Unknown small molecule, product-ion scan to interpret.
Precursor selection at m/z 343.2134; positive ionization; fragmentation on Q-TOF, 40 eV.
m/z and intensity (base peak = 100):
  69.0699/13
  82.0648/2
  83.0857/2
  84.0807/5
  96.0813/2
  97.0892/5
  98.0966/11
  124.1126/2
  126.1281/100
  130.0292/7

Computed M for [M+H]+: 343.2134 - 1.0073 = 342.2061
Formula: C19H26N4O2, +1.6 ppm, RDBE 9 (one of 33 candidates at 10 ppm).
Consistent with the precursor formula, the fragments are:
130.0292 C8H4NO+, loss of C11H23N3O
126.1281 C8H16N+, loss of C11H11N3O2
98.0966 C6H12N+, loss of C13H15N3O2
97.0892 C6H11N+, loss of C13H16N3O2
69.0699 C5H9+, loss of C14H18N4O2
Fragment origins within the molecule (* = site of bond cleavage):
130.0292 *C(=O)c1ccc(C#N)cc1
126.1281 *C1CCN(CC)CC1C
97.0892 *C1CCN(*)CC1C
Verdict: c1cc(C(=O)NCC(=O)N(C)C2CCN(CC)CC2C)ccc1C#N (formula C19H26N4O2).
